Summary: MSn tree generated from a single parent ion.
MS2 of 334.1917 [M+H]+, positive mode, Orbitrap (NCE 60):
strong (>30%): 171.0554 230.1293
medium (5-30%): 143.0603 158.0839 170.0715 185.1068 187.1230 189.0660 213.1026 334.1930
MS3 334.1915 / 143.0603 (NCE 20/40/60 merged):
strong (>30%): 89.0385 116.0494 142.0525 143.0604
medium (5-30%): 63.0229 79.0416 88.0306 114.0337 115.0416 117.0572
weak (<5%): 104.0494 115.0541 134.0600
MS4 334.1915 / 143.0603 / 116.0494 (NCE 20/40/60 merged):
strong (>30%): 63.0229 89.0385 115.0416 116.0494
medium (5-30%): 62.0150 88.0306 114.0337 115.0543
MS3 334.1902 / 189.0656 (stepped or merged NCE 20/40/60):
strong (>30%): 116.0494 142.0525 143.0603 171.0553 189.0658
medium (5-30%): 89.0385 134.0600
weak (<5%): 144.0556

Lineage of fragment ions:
C21H24N3O+, minus C12H17NO gives C9H7N2+, minus CHN gives C8H6N+
{"formula": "C21H23N3O", "smiles": "CCCn1cc(-c2ccncc2)cc1C(=O)NC(C)c1ccccc1", "name": "N-(1-PHENYLETHYL)-1-PROPYL-4-(PYRIDIN-4-YL)-1H-PYRROLE-2-CARBOXAMIDE"}
